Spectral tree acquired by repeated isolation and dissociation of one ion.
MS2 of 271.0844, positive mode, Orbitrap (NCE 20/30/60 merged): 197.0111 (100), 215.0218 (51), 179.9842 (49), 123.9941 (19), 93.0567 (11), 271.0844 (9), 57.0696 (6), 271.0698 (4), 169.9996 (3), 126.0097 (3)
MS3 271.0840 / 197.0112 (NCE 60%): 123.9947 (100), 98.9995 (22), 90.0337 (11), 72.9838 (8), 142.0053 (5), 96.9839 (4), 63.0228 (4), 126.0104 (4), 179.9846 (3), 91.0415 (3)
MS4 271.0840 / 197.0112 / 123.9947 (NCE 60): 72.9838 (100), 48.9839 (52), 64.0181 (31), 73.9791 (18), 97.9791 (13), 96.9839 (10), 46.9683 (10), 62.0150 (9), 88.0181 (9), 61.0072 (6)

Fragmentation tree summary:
C12H16ClN2O3+, minus C4H10O gives C8H6ClN2O2+, minus C2H3NO2 gives C6H3ClN+
Question: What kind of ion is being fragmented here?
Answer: [M+H]+
Question: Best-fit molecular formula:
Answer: C12H15ClN2O3
Question: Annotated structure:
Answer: O=C(O)c1cc(NC(=O)NC(C)(C)C)ccc1Cl
Question: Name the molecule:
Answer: 5-[(tert-butylcarbamoyl)amino]-2-chlorobenzoic acid
